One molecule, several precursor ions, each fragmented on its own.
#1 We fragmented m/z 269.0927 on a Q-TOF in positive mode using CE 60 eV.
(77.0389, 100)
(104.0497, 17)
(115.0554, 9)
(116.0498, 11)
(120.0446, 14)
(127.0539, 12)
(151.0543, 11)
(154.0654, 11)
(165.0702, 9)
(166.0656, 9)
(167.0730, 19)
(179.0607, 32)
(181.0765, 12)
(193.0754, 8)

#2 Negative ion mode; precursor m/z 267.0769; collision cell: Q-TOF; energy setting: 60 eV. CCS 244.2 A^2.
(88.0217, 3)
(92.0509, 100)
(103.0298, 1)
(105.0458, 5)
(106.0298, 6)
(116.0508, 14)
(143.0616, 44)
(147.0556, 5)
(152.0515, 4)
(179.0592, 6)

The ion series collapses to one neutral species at 268.0854 from 269.0927 as [M+H]+; 268.0842 from 267.0769 as [M-H]-.
Q: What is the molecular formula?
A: C15H12N2O3
Q: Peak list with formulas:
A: from the [M-H]- precursor, 147.0556 C8H7N2O-, 143.0616 C9H7N2-
Q: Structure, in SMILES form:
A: Cc1ccc(-c2nn(-c3ccccc3)cc2C(=O)O)o1
